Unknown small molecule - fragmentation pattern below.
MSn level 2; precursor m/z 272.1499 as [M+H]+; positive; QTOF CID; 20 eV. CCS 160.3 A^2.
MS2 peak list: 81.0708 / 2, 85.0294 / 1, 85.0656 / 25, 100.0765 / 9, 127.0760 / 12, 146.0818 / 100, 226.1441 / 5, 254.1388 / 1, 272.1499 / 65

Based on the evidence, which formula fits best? C13H21NO5. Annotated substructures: carboxylic acid, amide, morpholine. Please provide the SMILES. CC1CN(C(=O)CC2CCCCO2)CC(C(=O)O)O1.
